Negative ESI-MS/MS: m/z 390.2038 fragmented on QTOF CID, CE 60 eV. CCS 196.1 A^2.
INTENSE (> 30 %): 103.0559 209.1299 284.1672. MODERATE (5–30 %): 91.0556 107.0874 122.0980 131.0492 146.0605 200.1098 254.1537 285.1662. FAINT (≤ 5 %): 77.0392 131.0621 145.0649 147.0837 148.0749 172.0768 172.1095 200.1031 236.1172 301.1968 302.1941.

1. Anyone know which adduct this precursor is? [M+HCOO]-
2. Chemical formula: C19H27N3O3
3. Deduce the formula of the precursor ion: C20H28N3O5-
4. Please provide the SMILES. NC(=O)NC(Cc1ccccc1)C(=O)NC1CCOC2(CCCC2)C1
